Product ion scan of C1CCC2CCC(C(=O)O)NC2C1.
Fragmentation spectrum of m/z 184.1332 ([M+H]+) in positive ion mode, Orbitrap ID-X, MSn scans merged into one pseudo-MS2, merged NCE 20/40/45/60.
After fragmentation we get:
m/e | intensity | annotation
184.1331 | 100 | C10H18NO2+
138.1275 | 63 | C9H16N+
91.0541 | 40 | C7H7+
121.1009 | 36 | C9H13+
95.0853 | 31 | C7H11+
93.0697 | 22 | C7H9+
67.0541 | 20 | C5H7+
51.0229 | 20 | C4H3+
